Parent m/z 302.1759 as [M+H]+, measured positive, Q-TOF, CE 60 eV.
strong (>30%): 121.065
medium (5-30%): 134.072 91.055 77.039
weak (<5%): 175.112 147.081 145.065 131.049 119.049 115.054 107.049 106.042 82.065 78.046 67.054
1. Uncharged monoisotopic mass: 301.1678
2. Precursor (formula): C18H24NO3+
3. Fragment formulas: 134.072 C9H10O+; 121.065 C8H9O+; 91.055 C7H7+; 78.046 C6H6+; 77.039 C6H5+
4. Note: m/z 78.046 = C6H6+
5. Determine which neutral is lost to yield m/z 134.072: C9H14NO2
6. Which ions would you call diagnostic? 77.039 = phenyl
7. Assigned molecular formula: C18H23NO3
8. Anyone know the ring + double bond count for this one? 8
9. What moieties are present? amide; methoxy; benzene ring
10. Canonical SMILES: COc1ccc(C2(C(=O)N3CCC34COC4)CCCC2)cc1
